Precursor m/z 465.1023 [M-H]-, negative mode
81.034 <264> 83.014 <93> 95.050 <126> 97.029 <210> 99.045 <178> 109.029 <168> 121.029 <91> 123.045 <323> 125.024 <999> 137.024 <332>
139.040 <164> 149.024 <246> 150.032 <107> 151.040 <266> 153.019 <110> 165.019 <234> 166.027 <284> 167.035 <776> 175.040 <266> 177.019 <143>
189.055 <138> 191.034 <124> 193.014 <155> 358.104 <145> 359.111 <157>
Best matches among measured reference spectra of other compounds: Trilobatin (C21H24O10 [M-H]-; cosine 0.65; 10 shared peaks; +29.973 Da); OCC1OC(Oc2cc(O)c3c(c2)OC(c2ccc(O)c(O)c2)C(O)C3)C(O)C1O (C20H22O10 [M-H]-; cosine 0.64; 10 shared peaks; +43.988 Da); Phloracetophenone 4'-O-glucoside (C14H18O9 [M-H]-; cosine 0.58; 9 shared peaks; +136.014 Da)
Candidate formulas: C23H22ClF3N2OS (+0.5 ppm), C19H24F2O9S (-2.9 ppm), C21H22O12 (-3.3 ppm); 194 CHNOPSFCl formulas within 5 ppm
Based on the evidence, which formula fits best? C21H22O12
Which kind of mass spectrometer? Orbitrap ID-X
CE: NCE 60
